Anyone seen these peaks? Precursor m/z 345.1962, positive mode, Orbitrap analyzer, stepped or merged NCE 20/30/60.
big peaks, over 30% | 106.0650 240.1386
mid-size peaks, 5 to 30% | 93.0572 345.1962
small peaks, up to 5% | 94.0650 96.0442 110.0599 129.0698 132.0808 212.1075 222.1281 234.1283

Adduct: [M+H]+
Neutral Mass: 344.1889
Candidate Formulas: C23H24N2O (+0.2 ppm), C13H30FN2O5P (+3.7 ppm), C10H29ClN8OS (+4.6 ppm), C21H29O2P (-4.6 ppm), C16H21FN8 (+4.7 ppm); 18 CHNOPSFCl formulas within 5 ppm
Formula: C23H24N2O
Smiles: CC(CCc1ccccn1)(CCc1ccccn1)C(=O)c1ccccc1
